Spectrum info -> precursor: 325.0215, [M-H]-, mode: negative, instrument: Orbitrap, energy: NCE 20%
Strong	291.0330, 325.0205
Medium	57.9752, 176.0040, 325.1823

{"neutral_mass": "326.0296", "formula": "C15H10N4OS2", "rdbe": "13", "smiles": "n1snc2c(CSc3nc(=O)c4ccccc4[nH]3)cccc12"}
